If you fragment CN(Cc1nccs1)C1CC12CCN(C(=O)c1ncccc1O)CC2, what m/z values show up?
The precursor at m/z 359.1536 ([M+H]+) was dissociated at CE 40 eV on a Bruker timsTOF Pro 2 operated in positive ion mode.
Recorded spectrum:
(77.037,4)(C6H5+) (82.065,5)(C5H8N+) (91.055,4)(C7H7+) (93.070,10)(C7H9+) (94.029,13)(C5H4NO+) (94.068,5) (96.081,10)(C6H10N+) (98.006,14)(C4H4NS+) (105.071,4)(C8H9+) (108.081,36)(C7H10N+) (110.097,100)(C7H12N+) (121.089,4)(C8H11N+) (122.024,28)(C6H4NO2+) (136.112,59)(C9H14N+) (150.059,4) (151.047,5)(C8H9NS+) (151.051,6)(C7H7N2O2+) (153.138,35)(C9H17N2+) (229.095,5)(C13H13N2O2+) (231.115,9)
